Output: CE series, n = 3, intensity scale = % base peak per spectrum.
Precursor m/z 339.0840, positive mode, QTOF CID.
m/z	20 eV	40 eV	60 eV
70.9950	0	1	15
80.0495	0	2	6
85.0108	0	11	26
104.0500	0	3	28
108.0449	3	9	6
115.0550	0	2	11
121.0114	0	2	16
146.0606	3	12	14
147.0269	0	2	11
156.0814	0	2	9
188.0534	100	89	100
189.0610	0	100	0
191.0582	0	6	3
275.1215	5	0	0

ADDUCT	[M+H]+
FRAGMENTS	189.0610 C11H11NS+; 188.0534 C11H10NS+
FORMULA	C15H18N2O3S2
SMILES	Cc1nc(-c2ccccc2)sc1CS(=O)(=O)CC(=O)N(C)C
NAME	N,N-dimethyl-2-[(4-methyl-2-phenyl-1,3-thiazol-5-yl)methanesulfonyl]acetamide
